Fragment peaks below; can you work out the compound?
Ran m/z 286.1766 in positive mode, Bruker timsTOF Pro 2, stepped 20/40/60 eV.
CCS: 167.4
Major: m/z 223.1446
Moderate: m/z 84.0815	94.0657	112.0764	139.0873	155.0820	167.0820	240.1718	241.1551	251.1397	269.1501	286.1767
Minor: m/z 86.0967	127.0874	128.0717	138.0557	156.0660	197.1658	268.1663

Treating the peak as [M+H]+ leaves a neutral of 286.1766 - 1.0073 = 285.1693 Da.
Against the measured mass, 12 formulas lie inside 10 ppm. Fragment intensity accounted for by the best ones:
C13H23N3O4 +1.6 ppm, 97%
C10H24FN3O5 -2.4 ppm, 61%
C8H24ClN7O2 +4.6 ppm, 62%
C11H20FN7O -7.1 ppm, 62%
A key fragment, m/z 197.1658, matches C11H21N2O+ derived from C13H23N3O4 and has no counterpart in C8H24ClN7O2.
Given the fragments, C13H23N3O4 is the most plausible formula (+1.6 ppm; RDBE 4).
Fragment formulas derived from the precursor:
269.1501 C13H21N2O4+, loss of ammonia (H3N)
241.1551 C12H21N2O3+, loss of formamide (or NH3 + CO) (CH3NO)
223.1446 C12H19N2O2+, loss of CH5NO2
167.0820 C8H11N2O2+, loss of C5H13NO2
155.0820 C7H11N2O2+, loss of C6H13NO2
112.0764 C6H10NO+, loss of C7H14N2O3
84.0815 C5H10N+, loss of C8H14N2O4; tetrahydropyridinium (piperidine type)
Substructures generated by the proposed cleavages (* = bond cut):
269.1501 *C(=O)N1CCCC(C(=O)NC(CC(C)C)C(=O)O)C1
241.1551 *N1CCCC(C(=O)NC(CC(C)C)C(=O)O)C1
155.0820 *C(=O)C1CCCN(C(N)=O)C1
Pretty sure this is 2-[(1-carbamoylpiperidin-3-yl)formamido]-4-methylpentanoic acid, C13H23N3O4, SMILES O=C(O)C(CC(C)C)NC(=O)C1CCCN(C(N)=O)C1.
